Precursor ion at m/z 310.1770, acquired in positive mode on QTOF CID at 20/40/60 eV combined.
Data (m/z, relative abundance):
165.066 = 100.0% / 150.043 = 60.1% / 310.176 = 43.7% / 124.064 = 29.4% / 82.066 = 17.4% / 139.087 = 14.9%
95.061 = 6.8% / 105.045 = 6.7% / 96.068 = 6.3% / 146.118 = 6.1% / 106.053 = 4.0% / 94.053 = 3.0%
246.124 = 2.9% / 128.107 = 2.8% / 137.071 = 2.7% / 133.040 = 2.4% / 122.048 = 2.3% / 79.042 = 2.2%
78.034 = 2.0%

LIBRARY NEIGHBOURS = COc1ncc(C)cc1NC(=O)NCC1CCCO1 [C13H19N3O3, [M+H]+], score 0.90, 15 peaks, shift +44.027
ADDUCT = [M+H]+
FORMULA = C15H23N3O4
SMILES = CCOC1CC(O)(CNC(=O)Nc2cc(C)cnc2OC)C1
